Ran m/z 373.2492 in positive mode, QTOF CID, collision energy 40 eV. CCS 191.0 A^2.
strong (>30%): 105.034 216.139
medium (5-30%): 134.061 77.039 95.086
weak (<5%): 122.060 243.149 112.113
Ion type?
[M+H]+
Exact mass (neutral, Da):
372.2413
Formula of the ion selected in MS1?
C22H33N2O3+
Major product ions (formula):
216.139 C14H18NO+, 134.061 C8H8NO+, 105.034 C7H5O+
Fragment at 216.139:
C14H18NO+
Which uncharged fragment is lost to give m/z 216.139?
C8H15NO2
Marker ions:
105.034 = benzoyl, 77.039 = phenyl
Neutral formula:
C22H32N2O3
In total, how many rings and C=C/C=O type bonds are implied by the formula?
8
What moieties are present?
amide; alcohol; benzene ring; piperidine
Compound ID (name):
1-benzoyl-4-ethyl-N-[(2-hydroxycyclohexyl)methyl]piperidine-4-carboxamide
Proposed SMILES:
CCC1(C(=O)NCC2CCCCC2O)CCN(C(=O)c2ccccc2)CC1
